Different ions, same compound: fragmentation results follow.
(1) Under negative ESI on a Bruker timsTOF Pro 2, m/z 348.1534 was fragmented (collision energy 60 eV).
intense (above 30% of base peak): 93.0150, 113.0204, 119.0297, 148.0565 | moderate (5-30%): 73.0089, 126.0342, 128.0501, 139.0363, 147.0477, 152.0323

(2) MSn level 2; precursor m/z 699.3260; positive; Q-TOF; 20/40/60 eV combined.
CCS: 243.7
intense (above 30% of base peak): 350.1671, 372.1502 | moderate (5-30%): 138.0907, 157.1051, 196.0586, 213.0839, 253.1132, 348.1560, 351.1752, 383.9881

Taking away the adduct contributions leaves 349.1607 from 348.1534 as [M-H]-, 349.1594 from 699.3260 as [2M+H]+.
1. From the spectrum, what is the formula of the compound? C18H21F2N3O2
2. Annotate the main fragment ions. from the [M-H]- precursor, 152.0323 C8H4F2N-, 148.0565 C9H7FN-, 119.0297 C8H4F-, 113.0204 C6H3F2-, 93.0150 C6H2F-
3. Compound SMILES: CCC(NC(=O)N1CCc2c(F)ccc(F)c2C1)c1c(C)noc1C
